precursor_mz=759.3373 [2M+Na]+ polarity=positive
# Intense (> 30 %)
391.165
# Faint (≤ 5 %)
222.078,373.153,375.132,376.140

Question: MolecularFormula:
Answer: C21H24N2O4
Question: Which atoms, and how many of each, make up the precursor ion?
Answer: C42H48N4NaO8+
Question: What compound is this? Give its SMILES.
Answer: COc1ccc(CNC(=O)c2cc(C)ccc2N2CCCC2=O)cc1OC
Question: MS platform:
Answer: Bruker timsTOF Pro 2
Question: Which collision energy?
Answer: 60 eV
Question: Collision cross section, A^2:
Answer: 269.8
